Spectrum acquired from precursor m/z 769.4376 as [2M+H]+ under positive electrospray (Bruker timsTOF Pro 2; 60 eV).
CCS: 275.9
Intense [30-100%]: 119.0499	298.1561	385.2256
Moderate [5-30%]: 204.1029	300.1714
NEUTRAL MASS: 384.2161
FORMULA: C21H28N4O3
SMILES: C1CN(Cc2cccc(C(=O)N3CC(CO)C(c4cnn(C)c4)C3)c2)CCO1
